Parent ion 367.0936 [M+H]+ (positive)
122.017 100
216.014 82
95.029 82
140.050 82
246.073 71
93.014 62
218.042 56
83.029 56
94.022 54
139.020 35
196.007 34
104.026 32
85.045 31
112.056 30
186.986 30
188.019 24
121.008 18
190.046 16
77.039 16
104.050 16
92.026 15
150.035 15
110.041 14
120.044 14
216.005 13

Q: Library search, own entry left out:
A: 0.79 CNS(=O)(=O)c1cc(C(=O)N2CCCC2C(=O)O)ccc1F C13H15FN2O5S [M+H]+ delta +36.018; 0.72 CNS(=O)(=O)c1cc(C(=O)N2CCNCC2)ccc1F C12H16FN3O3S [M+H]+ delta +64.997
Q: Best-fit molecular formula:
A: C17H16F2N2O3S
Q: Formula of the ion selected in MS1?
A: C17H17F2N2O3S+
Q: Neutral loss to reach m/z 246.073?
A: C3H7NO2S
Q: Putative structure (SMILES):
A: CNS(=O)(=O)c1cc(C(=O)N2CCCc3cc(F)ccc32)ccc1F
Q: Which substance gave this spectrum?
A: 2-fluoro-5-(6-fluoro-1,2,3,4-tetrahydroquinoline-1-carbonyl)-N-methylbenzene-1-sulfonamide
Q: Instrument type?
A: Bruker timsTOF Pro 2
Q: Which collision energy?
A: 60 eV
Q: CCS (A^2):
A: 178.0
